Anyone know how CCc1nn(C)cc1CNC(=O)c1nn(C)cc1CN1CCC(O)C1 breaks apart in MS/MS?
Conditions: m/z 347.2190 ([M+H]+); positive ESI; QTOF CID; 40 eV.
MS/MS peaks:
123.0560	8 <C6H7N2O+>
123.0921	100 <C7H11N2+>
138.0667	3 <C6H8N3O+>
231.1251	25 <C12H15N4O+>
